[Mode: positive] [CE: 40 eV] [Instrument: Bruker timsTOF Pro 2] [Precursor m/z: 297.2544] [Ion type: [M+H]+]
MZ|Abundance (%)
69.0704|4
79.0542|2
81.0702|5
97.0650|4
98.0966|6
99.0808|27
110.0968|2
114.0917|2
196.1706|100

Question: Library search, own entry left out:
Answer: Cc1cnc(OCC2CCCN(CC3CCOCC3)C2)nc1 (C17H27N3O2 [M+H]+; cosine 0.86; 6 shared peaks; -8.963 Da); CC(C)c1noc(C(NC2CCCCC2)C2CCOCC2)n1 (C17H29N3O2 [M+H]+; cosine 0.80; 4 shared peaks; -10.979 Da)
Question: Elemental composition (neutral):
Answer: C17H32N2O2
Question: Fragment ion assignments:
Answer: 196.1706 C12H22NO+, 99.0808 C6H11O+, 98.0966 C6H12N+, 97.0650 C6H9O+, 81.0702 C6H9+, 69.0704 C5H9+
Question: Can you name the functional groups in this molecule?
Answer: amide, secondary amine
Question: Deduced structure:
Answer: CCN(CC)C(=O)C1(NCC2CCOCC2)CCCCC1
